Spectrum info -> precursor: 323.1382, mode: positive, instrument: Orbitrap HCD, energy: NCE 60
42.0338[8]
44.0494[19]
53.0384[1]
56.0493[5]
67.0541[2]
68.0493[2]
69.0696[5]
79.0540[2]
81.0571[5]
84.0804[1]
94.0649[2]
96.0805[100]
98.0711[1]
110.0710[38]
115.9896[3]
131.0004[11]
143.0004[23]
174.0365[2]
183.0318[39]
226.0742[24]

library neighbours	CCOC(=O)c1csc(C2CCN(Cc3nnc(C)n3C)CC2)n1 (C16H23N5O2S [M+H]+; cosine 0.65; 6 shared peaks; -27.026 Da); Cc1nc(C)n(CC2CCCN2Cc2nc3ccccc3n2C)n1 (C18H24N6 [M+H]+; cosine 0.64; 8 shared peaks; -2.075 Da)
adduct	[M+H]+
neutral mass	322.1309
formula	C14H19ClN6O
precursor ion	C14H20ClN6O+
fragments	226.0742 C10H13ClN3O+, 183.0318 C8H8ClN2O+, 143.0004 C5H4ClN2O+, 131.0004 C4H4ClN2O+, 110.0710 C5H8N3+, 96.0805 C6H10N+, 44.0494 C2H6N+, 42.0338 C2H4N+
groups	tertiary amine; piperidine; pyrimidine; aryl chloride
smiles	Cc1nnc(CN2CCC(Oc3ncc(Cl)cn3)CC2)n1C
